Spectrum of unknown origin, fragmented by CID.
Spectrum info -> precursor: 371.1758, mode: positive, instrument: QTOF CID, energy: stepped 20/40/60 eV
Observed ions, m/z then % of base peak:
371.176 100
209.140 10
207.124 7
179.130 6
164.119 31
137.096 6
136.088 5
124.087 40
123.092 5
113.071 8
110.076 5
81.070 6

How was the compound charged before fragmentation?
[M+H]+
Formula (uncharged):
C16H26N4O4S
Moieties:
lactam; sulfonamide; pyrazole
Chemical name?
N-[1-(1,3-dimethyl-1H-pyrazol-5-yl)-2-oxopiperidin-3-yl]-1-(oxan-2-yl)methanesulfonamide
SMILES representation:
Cc1cc(N2CCCC(NS(=O)(=O)CC3CCCCO3)C2=O)n(C)n1
